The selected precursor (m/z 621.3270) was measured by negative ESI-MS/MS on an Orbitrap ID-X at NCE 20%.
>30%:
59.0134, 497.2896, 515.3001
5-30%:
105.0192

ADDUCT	[M+HCOO]-
CANDIDATE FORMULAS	C31H43F3N4O3 (+0.1 ppm), C32H48O9 (-1.8 ppm), C20H48N8O9S (+4.0 ppm); 141 CHNOPSFCl formulas within 5 ppm
FORMULA	C32H48O9
RDBE	9
CLASS	Steroids and steroid derivatives / Steroid lactones
NP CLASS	Terpenoids; Steroids
NAME	Oleandrin
SMILES	COC1CC(OC2CCC3(C)C(CCC4C3CCC3(C)C(C5=CC(=O)OC5)C(OC(C)=O)CC43O)C2)OC(C)C1O
